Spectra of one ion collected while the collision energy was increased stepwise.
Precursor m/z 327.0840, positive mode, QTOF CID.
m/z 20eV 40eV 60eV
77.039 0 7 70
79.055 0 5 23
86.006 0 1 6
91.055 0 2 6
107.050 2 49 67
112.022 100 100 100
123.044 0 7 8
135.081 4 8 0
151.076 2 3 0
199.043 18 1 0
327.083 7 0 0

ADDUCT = [M+H]+
FRAGMENTS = 199.043 C9H11O3S+, 112.022 C5H6NS+, 107.050 C7H7O+, 79.055 C6H7+, 77.039 C6H5+
FORMULA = C14H18N2O3S2
SMILES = CCOc1ccc(S(=O)(=O)NC(C)c2nccs2)c(C)c1
NAME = 4-ethoxy-2-methyl-N-[(1S)-1-(1,3-thiazol-2-yl)ethyl]benzene-1-sulfonamide
